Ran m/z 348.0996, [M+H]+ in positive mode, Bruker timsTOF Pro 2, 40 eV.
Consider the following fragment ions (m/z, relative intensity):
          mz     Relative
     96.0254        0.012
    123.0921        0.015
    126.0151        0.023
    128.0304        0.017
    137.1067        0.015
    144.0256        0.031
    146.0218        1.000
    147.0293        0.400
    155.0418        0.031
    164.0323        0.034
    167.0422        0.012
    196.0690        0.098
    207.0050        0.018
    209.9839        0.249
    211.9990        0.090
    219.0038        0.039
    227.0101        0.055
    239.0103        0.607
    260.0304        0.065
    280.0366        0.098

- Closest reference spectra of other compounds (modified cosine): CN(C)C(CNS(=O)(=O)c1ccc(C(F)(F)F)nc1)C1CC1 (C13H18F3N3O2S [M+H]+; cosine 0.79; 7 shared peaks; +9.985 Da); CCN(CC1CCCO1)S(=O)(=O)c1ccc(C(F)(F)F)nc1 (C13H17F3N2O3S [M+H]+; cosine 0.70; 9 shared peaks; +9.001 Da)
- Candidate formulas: C14H16F3N3O2S (+2.3 ppm), C10H15FN7O4P (+4.6 ppm), C11H20F2NO7P (-6.4 ppm), C14H22ClN3OS2 (+8.8 ppm), C11H18Cl2F3N5 (+9.2 ppm); 90 CHNOPSFCl formulas within 10 ppm
- Which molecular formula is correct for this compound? C14H16F3N3O2S
- Fragment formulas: 239.0103 C7H6F3N2O2S+; 209.9839 C6H3F3NO2S+; 146.0218 C6H3F3N+
- What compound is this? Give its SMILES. CC(C1CC1)N(CCC#N)S(=O)(=O)c1ccc(C(F)(F)F)nc1
- Give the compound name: N-(2-cyanoethyl)-N-(1-cyclopropylethyl)-6-(trifluoromethyl)pyridine-3-sulfonamide
